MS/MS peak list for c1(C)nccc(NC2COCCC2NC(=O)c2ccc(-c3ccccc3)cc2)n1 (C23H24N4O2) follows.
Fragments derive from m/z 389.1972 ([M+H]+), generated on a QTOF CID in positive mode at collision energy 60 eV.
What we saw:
+++ (> 30 %): 153.0706 [C12H9+]; 181.0662 [C13H9O+]; 152.0630 [C12H8+]
++ (5–30 %): 110.0725 [C5H8N3+]; 136.0877 [C7H10N3+]; 122.0720 [C6H8N3+]; 164.0825 [C8H10N3O+]; 151.0551 [C12H7+]; 95.0615 [C5H7N2+]; 109.0771 [C6H9N2+]; 162.1037 [C9H12N3+]
+ (≤ 5 %): 192.1140 [C10H14N3O+]; 83.0503 [C5H7O+]; 93.0458 [C5H5N2+]; 94.0537 [C5H6N2+]; 174.1033 [C10H12N3+]
